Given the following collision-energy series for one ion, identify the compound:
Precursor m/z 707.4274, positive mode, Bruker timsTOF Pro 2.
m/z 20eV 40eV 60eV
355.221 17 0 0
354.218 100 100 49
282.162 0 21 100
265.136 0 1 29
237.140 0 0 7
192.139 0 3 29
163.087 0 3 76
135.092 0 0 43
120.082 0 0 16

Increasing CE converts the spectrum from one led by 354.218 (C21H28N3O2+) to one led by 282.162 (C17H20N3O+).
Anyone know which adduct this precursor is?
[2M+H]+
Assigned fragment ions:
354.218 C21H28N3O2+; 282.162 C17H20N3O+; 265.136 C17H17N2O+; 192.139 C12H18NO+; 163.087 C9H11N2O+; 135.092 C8H11N2+; 120.082 C8H10N+
Neutral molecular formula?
C21H27N3O2
Enter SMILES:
CC1(C)COC(c2ccccc2)CN1C(=O)Cc1n[nH]c2c1CCCC2
What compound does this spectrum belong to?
1-(5,5-dimethyl-2-phenylmorpholin-4-yl)-2-(4,5,6,7-tetrahydro-1H-indazol-3-yl)ethan-1-one
